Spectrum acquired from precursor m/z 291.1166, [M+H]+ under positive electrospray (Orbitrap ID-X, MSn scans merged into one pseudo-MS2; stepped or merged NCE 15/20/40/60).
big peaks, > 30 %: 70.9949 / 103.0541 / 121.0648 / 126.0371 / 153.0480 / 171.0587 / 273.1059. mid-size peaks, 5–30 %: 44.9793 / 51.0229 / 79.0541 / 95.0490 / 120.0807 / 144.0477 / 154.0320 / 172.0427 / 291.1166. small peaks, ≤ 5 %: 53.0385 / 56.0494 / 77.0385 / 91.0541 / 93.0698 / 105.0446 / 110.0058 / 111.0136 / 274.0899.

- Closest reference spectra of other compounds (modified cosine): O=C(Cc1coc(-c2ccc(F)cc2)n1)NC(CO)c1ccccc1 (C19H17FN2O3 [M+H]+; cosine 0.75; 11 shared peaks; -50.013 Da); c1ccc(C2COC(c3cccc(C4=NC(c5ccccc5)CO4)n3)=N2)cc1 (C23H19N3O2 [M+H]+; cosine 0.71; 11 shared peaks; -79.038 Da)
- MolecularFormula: C15H18N2O2S
- Which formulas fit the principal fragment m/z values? 273.1059 C15H17N2OS+, 153.0480 C7H9N2S+, 126.0371 C6H8NS+, 121.0648 C8H9O+, 103.0541 C8H7+
- Present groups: amide, alcohol, benzene ring, thiazole
- Translate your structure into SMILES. CCc1nc(CC(=O)NC(CO)c2ccccc2)cs1
